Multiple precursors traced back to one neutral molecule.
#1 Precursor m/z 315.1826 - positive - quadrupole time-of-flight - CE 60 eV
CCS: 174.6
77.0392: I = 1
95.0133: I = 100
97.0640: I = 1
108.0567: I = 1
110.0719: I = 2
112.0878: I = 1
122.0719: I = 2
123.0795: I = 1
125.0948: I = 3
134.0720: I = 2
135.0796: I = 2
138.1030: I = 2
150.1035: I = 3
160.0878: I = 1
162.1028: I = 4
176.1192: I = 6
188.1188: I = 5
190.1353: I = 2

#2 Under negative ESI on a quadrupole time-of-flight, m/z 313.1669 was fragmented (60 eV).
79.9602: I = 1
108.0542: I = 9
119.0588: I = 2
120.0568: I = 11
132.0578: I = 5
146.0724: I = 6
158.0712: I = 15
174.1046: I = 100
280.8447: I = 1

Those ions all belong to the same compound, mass 314.1753 from 315.1826 as [M+H]+, 314.1742 from 313.1669 as [M-H]-.
FORMULA	C17H22N4O2
FRAGMENTS	from the [M-H]- precursor, 174.1046 C10H12N3-, 158.0712 C9H8N3-, 146.0724 C8H8N3-, 132.0578 C7H6N3-, 120.0568 C6H6N3-
SMILES	CC(C)c1n[nH]c(C2CN(C(=O)c3ccco3)CC2C2CC2)n1
